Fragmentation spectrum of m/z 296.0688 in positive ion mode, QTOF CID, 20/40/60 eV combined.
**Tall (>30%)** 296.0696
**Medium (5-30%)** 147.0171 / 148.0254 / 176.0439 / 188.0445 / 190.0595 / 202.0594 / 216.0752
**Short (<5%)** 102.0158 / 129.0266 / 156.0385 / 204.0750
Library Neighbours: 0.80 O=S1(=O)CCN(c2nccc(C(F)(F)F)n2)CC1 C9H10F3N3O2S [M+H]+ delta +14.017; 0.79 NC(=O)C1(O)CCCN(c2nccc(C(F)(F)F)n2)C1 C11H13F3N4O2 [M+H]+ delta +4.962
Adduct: [M+H]+
Formula: C10H12F3N3O2S
Rdbe: 5
Groups: sulfone, pyrimidine, trifluoromethyl
Smiles: O=S1(=O)CCCN(c2nccc(C(F)(F)F)n2)CC1
Name: 4-[4-(trifluoromethyl)pyrimidin-2-yl]-1lambda6,4-thiazepane-1,1-dione
